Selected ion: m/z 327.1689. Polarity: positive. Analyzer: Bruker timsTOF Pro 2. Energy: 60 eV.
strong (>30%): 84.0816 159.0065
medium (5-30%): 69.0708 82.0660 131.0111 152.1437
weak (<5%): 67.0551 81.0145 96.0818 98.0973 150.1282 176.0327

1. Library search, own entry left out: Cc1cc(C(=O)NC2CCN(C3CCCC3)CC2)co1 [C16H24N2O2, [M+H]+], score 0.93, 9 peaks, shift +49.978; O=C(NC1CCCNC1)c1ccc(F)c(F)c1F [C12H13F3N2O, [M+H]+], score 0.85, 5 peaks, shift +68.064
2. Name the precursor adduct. [M+H]+
3. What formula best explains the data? C17H21F3N2O
4. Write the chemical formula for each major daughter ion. 159.0065 C7H2F3O+; 152.1437 C10H18N+; 131.0111 C6H2F3+; 84.0816 C5H10N+; 82.0660 C5H8N+
5. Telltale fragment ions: 84.0816 = tetrahydropyridinium (piperidine type)
6. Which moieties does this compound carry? amide; tertiary amine; benzene ring; piperidine; aryl fluoride
7. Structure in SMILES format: O=C(NC1CCN(C2CCCC2)CC1)c1ccc(F)c(F)c1F
